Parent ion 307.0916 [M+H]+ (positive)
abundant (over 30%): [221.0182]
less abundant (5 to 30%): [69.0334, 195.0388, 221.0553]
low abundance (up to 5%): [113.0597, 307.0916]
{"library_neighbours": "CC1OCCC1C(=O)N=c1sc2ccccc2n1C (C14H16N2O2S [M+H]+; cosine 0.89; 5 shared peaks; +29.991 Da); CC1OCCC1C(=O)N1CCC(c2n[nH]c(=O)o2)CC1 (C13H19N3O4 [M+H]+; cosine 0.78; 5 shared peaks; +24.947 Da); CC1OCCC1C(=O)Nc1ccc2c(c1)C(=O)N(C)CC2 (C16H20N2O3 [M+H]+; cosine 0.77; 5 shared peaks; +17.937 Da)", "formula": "C15H15FN2O2S", "smiles": "O1CCC(C(=O)Nc2ncc(-c3ccc(F)cc3)s2)C1C", "name": "N-[5-(4-fluorophenyl)-1,3-thiazol-2-yl]-2-methyloxolane-3-carboxamide", "instrument": "Orbitrap ID-X", "collision_energy": "NCE 30%"}
